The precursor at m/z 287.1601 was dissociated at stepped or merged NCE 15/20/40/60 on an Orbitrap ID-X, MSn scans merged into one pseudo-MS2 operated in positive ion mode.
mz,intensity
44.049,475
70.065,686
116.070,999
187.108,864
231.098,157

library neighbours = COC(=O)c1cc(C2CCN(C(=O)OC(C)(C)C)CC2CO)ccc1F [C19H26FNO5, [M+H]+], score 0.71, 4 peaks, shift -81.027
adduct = [M+H]+
formula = C13H22N2O5
smiles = CC(NC(=O)OC(C)(C)C)C(=O)N1CCCC1C(=O)O
name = Boc-ala-pro-oh
